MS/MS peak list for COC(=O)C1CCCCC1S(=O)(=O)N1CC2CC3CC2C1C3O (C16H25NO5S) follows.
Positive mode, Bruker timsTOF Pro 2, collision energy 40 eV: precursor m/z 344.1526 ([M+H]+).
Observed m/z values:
79.0543 11 C6H7+
81.0700 100 C6H9+
93.0704 20 C7H9+
109.0652 20 C7H9O+
122.0970 28 C8H12N+
140.1077 18 C8H14NO+
166.0868 20
248.1648 8
Ion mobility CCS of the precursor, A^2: 171.9
